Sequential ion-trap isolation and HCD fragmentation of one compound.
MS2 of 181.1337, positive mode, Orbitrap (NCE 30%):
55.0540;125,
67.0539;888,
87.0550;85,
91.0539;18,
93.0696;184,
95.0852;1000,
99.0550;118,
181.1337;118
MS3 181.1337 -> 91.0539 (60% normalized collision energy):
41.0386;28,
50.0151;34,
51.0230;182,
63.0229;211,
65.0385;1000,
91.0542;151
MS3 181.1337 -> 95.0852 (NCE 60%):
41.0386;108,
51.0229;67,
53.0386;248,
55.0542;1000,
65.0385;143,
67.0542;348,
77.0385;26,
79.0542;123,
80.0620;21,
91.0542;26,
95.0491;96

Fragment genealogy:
C10H17N2O+ -(C3H10N2O)-> C7H7+
C10H17N2O+ -(C3H6N2O)-> C7H11+
What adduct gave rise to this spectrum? [M+H]+. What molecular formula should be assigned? C10H16N2O. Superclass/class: Azolines / Oxazolines. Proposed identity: Rilmenidine. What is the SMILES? C1COC(NC(C2CC2)C2CC2)=N1.
